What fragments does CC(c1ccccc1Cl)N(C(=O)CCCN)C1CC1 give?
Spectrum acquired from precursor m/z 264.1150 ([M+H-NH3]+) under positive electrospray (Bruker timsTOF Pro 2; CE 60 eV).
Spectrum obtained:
over 30%: 77.0388 [C6H5+] / 103.0547 [C8H7+]
5 to 30%: 102.0469 [C8H6+]
up to 5%: 78.0463 [C6H6+] / 126.0917 [C7H12NO+] / 139.0320 [C8H8Cl+]
CCS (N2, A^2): 153.6
